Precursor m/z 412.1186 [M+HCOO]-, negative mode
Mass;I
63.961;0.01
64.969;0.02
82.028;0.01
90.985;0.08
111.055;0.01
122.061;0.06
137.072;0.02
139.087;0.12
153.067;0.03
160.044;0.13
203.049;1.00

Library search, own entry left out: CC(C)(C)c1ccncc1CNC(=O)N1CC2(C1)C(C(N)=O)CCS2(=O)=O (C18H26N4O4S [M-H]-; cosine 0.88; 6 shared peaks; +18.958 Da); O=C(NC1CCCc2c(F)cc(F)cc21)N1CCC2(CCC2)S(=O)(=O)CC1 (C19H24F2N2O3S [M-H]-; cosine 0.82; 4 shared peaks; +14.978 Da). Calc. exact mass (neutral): 367.1202. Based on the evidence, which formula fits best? C16H21N3O5S. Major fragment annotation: 203.049 C7H11N2O3S-, 160.044 C6H10NO2S-, 139.087 C7H11N2O-. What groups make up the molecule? amide, sulfone, methoxy, urea, benzene ring. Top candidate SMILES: COc1ccc(CNC(=O)N2CC3(C2)C(C(N)=O)CCS3(=O)=O)cc1. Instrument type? Bruker timsTOF Pro 2. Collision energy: 40 eV. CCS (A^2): 202.2.
